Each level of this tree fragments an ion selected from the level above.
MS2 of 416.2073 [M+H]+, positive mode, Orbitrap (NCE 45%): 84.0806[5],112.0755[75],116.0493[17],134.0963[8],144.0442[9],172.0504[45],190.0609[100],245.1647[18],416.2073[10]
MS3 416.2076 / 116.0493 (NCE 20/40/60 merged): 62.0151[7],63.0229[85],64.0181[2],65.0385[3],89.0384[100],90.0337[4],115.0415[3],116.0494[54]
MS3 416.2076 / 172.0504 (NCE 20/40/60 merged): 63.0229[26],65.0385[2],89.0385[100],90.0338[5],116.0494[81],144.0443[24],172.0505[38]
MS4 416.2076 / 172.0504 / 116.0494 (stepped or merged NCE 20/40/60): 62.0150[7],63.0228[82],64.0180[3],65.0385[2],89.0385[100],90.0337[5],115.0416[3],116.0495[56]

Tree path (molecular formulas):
C24H26N5O2+, minus C16H20N4O2 gives C8H6N+
C24H26N5O2+, minus C15H20N2O gives C9H6N3O+, minus CN2O gives C8H6N+
Formula	C24H25N5O2
Name	2-METHYL-1-{1-[5-(PYRIDIN-4-YL)-1H-PYRAZOLE-3-CARBONYL]PIPERIDINE-4-CARBONYL}-2,3-DIHYDRO-1H-INDOLE
Smiles	CC1Cc2ccccc2N1C(=O)C1CCN(C(=O)c2cc(-c3ccncc3)n[nH]2)CC1
